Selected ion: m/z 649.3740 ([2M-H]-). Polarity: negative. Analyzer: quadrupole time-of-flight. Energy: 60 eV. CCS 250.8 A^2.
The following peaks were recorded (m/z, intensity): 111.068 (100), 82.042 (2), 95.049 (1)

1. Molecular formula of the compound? C18H23N5O
2. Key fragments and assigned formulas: 111.068 C4H7N4-
3. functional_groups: urea; benzene ring
4. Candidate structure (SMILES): c1cccc2c1CC1CCC(C2)C1NC(=O)NCc1nc(C)n[nH]1
